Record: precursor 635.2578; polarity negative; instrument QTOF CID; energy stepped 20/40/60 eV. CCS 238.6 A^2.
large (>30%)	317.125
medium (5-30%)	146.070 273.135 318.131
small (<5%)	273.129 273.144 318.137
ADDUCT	[2M-H]-
NEUTRAL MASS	318.1328
FORMULA	C15H18N4O4
